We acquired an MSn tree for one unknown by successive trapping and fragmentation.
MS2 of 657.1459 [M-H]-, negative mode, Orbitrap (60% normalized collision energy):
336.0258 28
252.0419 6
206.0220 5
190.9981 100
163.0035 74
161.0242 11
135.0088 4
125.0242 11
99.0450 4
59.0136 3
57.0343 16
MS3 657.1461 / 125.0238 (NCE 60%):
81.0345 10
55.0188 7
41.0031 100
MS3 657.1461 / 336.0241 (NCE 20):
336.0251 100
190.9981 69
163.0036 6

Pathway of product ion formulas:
C31H29O16-, minus C25H24O13 gives C6H5O3-
Question: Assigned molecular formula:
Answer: C31H30O16
Question: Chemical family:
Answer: Coumarin glycosides
Question: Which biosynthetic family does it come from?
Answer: Shikimates and Phenylpropanoids / Coumarins / Simple coumarins
Question: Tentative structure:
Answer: c12cc(OC)c(OC3OC(COC(=O)CC(C)(O)CC(=O)O)C(O)C(O)C3O)cc1oc(=O)c(Oc1ccc3ccc(=O)oc3c1)c2
Question: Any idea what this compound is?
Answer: HY-N8128
